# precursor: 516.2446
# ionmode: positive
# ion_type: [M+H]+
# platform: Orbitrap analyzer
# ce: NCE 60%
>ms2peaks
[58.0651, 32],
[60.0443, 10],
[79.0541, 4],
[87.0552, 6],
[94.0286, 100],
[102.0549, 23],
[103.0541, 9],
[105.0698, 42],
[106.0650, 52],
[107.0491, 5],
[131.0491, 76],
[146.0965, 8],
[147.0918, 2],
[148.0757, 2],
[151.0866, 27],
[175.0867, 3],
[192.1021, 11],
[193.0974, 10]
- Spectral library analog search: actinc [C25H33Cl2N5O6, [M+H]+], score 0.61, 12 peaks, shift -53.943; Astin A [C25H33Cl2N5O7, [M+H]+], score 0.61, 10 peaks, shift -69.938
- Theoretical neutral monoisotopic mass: 515.2380
- Candidate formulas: C25H33N5O7 (-1.3 ppm), C18H38F5N5O2S2 (-2.7 ppm), C19H37ClF2N7O3P (+4.1 ppm), C26H37ClF3N3S (+4.7 ppm); 123 CHNOPSFCl formulas within 5 ppm
- Which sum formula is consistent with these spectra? C25H33N5O7
- Main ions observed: 131.0491 C9H7O+, 106.0650 C7H8N+, 94.0286 C5H4NO+
- Give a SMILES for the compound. CCC(NC(=O)CC(NC(=O)C(CO)NC(=O)C(CC)NC(=O)c1ccc[nH]1)c1ccccc1)C(=O)O
- State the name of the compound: Asterinin D
